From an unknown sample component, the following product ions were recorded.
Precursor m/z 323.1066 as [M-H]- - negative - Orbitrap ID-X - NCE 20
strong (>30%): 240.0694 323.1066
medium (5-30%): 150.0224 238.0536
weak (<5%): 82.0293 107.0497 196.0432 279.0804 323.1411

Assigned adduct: [M-H]-. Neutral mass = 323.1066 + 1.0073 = 324.1139 Da.
28 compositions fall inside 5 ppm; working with C15H20N2O4S (-1.5 ppm; RDBE 7).
Going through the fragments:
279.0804 C13H15N2O3S-, loss of C2H4O
240.0694 C11H14NO3S-, loss of C4H5NO
238.0536 C11H12NO3S-, loss of C4H7NO
150.0224 C4H8NO3S-, loss of C11H11NO
Bond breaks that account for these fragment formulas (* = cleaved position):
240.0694 *c1cc(S(=O)(=O)N2CCOCC2)ccc1C
238.0536 *S(=O)(=O)c1ccc(C)c(C(=O)NC2CC2)c1
150.0224 *S(=O)(=O)N1CCOCC1
Everything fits Cc1ccc(S(=O)(=O)N2CCOCC2)cc1C(=O)NC1CC1, a C15H20N2O4S molecule.
